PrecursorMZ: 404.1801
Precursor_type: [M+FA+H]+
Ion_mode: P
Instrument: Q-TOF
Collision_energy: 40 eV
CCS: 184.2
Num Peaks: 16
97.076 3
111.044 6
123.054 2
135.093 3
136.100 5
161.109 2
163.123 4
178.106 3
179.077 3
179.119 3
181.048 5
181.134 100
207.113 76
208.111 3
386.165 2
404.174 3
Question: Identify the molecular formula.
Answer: C17H22F3N3O2
Question: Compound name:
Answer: 1-[(2R,3R)-2-(1-ethyl-1H-imidazol-2-yl)oxane-3-carbonyl]-4-(trifluoromethyl)-1,2,3,6-tetrahydropyridine
Question: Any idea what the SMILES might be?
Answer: CCn1ccnc1C1OCCCC1C(=O)N1CC=C(C(F)(F)F)CC1
